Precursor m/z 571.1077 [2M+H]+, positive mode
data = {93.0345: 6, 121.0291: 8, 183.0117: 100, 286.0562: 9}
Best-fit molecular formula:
C12H15NO3S2
Major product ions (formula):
286.0562 C12H16NO3S2+; 183.0117 C8H7O3S+
Give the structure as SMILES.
CS(=O)(=O)c1ccc(C(=O)N2CCSCC2)cc1
Instrument:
Bruker timsTOF Pro 2
Which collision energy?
60 eV
Collision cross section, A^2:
226.9
